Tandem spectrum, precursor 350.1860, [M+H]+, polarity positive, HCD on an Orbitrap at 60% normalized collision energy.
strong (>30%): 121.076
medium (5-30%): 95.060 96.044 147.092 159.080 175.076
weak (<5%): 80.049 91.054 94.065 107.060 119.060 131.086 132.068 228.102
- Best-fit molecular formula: C21H23N3O2
- SMILES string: Cc1cc(C)c2c(CN3CCN(c4ccccn4)CC3)cc(=O)oc2c1
